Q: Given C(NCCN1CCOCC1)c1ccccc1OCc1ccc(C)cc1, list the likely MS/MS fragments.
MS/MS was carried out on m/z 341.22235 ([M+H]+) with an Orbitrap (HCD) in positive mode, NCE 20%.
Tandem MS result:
341.22156 (53, C21H29N2O2+), 254.15363 (11, C17H20NO+), 235.18030 (7, C14H23N2O+), 211.11157 (65, C15H15O+), 150.09114 (3, C9H12NO+), 148.11180 (2, C10H14N+), 143.11772 (14, C7H15N2O+), 131.11768 (9, C6H15N2O+), 129.10207 (3, C6H13N2O+), 114.09112 (60, C6H12NO+), 105.06966 (100, C8H9+), 58.06503 (3, C3H8N+)
